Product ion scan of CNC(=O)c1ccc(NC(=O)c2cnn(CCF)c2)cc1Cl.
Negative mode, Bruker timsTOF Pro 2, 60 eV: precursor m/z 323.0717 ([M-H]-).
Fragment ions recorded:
90.035 100 C6H4N-
93.045 6 C5H5N2-
105.022 6
113.052 4 C5H6FN2-
126.011 4
132.032 19
147.056 15 C8H7N2O-
183.032 4
